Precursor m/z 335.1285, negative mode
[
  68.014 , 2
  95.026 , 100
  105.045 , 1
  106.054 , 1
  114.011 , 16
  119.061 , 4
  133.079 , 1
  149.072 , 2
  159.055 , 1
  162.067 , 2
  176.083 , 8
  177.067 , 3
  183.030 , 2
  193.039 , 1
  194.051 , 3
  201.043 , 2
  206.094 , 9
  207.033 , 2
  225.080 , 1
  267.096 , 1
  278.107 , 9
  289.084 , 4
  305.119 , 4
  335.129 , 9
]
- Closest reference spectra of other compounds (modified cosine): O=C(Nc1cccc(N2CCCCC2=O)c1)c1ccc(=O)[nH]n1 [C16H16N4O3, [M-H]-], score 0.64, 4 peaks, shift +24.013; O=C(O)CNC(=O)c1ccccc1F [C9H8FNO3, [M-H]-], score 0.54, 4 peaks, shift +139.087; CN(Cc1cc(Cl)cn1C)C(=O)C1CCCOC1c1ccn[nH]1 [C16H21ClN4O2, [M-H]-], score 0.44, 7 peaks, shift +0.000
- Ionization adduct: [M-H]-
- Formulas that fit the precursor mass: C13H24N2O6S (+0.8 ppm), C16H21ClN4O2 (+1.4 ppm), C10H22F2N2O8 (+4.0 ppm), C15H25ClO6 (+5.4 ppm), C14H25O7P (+5.9 ppm); 64 CHNOPSFCl formulas within 10 ppm
- Suggest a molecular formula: C16H21ClN4O2
- Main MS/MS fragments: 206.094 C10H12N3O2-, 114.011 C5H5ClN-, 95.026 C4H3N2O-
- Resolved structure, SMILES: CN(Cc1cc(Cl)cn1C)C(=O)C1CCCOC1c1cn[nH]c1
- Instrument: Bruker timsTOF Pro 2
- Which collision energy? 40 eV
- CCS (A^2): 180.2
